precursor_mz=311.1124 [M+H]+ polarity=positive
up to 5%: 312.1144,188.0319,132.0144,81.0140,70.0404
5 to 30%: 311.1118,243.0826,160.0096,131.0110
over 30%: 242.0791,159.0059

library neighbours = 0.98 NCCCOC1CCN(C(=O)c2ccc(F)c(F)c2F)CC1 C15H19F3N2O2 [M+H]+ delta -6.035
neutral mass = 310.1041
candidate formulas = C16H17ClF2N2 (+0.9 ppm), C14H13F3N4O (+3.2 ppm), C16H22O2S2 (-3.2 ppm), C9H14N10OS (-6.9 ppm), C7H10F4N10 (+8.1 ppm); 46 CHNOPSFCl formulas within 10 ppm
formula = C14H13F3N4O
fragments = 242.0791 C12H11F3NO+, 188.0319 C8H5F3NO+, 159.0059 C7H2F3O+, 131.0110 C6H2F3+
smiles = O=C(c1ccc(F)c(F)c1F)N1CCC(n2ccnn2)CC1
instrument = Bruker timsTOF Pro 2
collision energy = 20/40/60 eV combined
ccs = 173.2
